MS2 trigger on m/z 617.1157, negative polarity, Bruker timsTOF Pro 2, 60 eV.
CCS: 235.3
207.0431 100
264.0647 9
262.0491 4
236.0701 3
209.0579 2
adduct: [2M-H]-
neutral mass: 309.0613
formula: C15H10F3NO3
smiles: C(NC(=O)c1ccc(-c2cc(F)c(F)c(F)c2)cc1)C(=O)O
